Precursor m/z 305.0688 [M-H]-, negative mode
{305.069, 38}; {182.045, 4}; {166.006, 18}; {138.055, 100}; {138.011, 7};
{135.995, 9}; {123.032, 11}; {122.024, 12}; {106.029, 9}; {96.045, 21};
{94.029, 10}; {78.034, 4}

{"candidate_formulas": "C9H15F4N2O3P (+1.4 ppm), C16H10N4O3 (+2.6 ppm), C15H15ClN2O3 (-3.4 ppm); 33 CHNOPSFCl formulas within 5 ppm", "formula": "C15H15ClN2O3", "precursor_ion": "C15H14ClN2O3-", "fragments": "166.006 C8H5ClNO-; 138.055 C7H8NO2-; 122.024 C6H4NO2-; 96.045 C5H6NO-; 94.029 C5H4NO-", "rdbe": "9", "smiles": "COc1cn(C)c(C(=O)NCc2ccc(Cl)cc2)cc1=O", "instrument": "Orbitrap ID-X", "collision_energy": "NCE 20/30/60 merged"}
